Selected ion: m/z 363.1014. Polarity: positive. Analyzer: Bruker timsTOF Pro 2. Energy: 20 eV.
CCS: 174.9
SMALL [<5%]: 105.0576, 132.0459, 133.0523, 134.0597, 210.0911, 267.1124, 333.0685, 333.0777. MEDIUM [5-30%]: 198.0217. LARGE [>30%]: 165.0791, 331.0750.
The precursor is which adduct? [M+H]+
Elemental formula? C17H18N2O5S
Can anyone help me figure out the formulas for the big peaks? 331.0750 C16H15N2O4S+, 198.0217 C8H8NO3S+, 165.0791 C9H11NO2+
Which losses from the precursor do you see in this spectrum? CH4O (methanol) to 331.0750
Tentative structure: CNC(=O)c1ccc(S(=O)(=O)N(C)c2ccccc2C(=O)OC)cc1
